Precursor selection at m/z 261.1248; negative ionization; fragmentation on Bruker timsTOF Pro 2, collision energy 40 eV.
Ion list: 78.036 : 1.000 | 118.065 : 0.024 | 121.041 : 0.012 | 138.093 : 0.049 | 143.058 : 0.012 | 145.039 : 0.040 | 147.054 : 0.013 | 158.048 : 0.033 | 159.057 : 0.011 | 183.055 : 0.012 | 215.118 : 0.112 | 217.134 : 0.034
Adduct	[M-H]-
Formula	C14H18N2O3
Fragments	217.134 C13H17N2O-, 215.118 C13H15N2O-, 158.048 C9H6N2O-, 145.039 C8H5N2O-, 138.093 C8H12NO-, 78.036 C5H4N-
Neutral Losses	CO2 (carbon dioxide) to 217.134; CH2O2 (formic acid (or H2O + CO)) to 215.118
Groups	carboxylic acid; amide; pyridine; piperidine
Name	3-[1-(pyridine-3-carbonyl)piperidin-3-yl]propanoic acid
Smiles	C1(CCC(=O)O)CCCN(C(=O)c2cccnc2)C1
